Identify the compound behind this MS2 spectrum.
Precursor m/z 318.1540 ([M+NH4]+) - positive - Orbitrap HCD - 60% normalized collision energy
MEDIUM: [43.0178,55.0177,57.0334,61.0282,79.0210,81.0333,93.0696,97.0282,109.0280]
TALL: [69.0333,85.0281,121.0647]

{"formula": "C14H20O7", "smiles": "OC1C(CO)OC(Oc2ccc(CCO)cc2)C(O)C1O", "name": "Icariside D2"}
